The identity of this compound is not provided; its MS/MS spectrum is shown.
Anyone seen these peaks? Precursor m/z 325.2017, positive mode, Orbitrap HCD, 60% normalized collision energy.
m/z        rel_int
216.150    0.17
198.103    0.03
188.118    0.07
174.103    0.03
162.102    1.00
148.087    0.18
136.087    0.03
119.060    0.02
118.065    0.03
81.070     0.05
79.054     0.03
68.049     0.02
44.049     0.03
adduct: [M+H]+
neutral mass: 324.1950
precursor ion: C19H25N4O+
fragments: 216.150 C13H18N3+; 162.102 C9H12N3+; 148.087 C8H10N3+
formula: C19H24N4O
rdbe: 10
groups: aniline nitrogen, pyridine, piperidine, pyrimidine
smiles: Cc1cccc(OCC2CCCN(c3cc(C4CC4)ncn3)C2)n1
